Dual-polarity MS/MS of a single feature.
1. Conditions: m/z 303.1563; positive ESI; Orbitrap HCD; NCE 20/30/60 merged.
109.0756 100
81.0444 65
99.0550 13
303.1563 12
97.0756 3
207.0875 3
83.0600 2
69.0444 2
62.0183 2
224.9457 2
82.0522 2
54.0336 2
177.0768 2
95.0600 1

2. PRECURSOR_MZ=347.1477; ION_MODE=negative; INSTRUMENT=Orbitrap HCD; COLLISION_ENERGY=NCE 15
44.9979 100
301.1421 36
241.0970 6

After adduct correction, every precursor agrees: 302.1490 from 303.1563 as [M+H]+; 302.1495 from 347.1477 as [M+HCOO]-.
formula	C14H18N6O2
fragments	from the [M+H]+ precursor, 207.0875 C9H11N4O2+, 109.0756 C6H9N2+, 97.0756 C5H9N2+, 81.0444 C4H5N2+
smiles	C(O)CN(Cc1ccnn1CC)c1ncnc2onc(C)c12
